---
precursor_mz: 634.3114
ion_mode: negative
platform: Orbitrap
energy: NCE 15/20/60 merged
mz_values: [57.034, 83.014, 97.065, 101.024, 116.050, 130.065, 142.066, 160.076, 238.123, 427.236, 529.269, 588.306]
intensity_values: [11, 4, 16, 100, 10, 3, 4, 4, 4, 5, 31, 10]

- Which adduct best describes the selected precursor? [M+HCOO]-
- Annotate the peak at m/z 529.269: C32H37N2O5-
- Which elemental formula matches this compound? C34H43N3O6
- In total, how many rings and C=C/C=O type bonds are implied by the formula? 15
- Groups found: amide; lactam; ketone; alcohol; benzene ring; indole
- Resolved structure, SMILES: C1=CC2C(O)C(C)=C(C)C3C(Cc4c[nH]c5ccccc45)NC(=O)C23C(=O)CC(NC(C)=O)C(O)C(O)C(C)=CC(C)C1
